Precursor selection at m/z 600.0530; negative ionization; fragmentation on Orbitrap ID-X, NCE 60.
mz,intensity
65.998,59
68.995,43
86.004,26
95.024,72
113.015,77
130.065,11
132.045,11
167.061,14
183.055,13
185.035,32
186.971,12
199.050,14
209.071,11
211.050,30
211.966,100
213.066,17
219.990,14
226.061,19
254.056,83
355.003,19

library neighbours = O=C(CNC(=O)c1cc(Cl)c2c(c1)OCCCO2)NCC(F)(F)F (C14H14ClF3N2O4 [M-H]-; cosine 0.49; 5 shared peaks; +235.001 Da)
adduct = [M+HCOO]-
candidate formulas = C26H15Cl2N9S (0.0 ppm), C22H17Cl2F6N3O3 (-0.6 ppm), C17H23Cl2N7O6S2 (+3.5 ppm); 358 CHNOPSFCl formulas within 5 ppm
formula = C22H17Cl2F6N3O3
fragments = 95.024 C4H3N2O-; 68.995 CF3-; 65.998 C3NO-
class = Benzoic acids and derivatives
groups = amide; benzene ring; trifluoromethyl; aryl chloride
smiles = Cc1cc(C2=NOC(c3cc(Cl)cc(Cl)c3)(C(F)(F)F)C2)ccc1C(=O)NCC(=O)NCC(F)(F)F
name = Fluralaner
